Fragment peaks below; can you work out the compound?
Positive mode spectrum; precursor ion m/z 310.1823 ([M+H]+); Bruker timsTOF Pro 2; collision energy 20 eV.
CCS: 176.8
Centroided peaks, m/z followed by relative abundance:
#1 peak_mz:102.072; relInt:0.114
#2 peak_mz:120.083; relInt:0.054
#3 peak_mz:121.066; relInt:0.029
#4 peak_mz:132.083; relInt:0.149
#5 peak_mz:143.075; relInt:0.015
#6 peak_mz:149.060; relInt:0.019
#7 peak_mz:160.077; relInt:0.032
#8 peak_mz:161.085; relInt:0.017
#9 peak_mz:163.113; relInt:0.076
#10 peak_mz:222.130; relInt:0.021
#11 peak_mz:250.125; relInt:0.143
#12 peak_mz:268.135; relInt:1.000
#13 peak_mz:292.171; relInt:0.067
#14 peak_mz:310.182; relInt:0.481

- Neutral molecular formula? C17H24FNO3
- Which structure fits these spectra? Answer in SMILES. Cc1ccc(C(C)C)c(OCC(=O)N2CC(F)CC2CO)c1
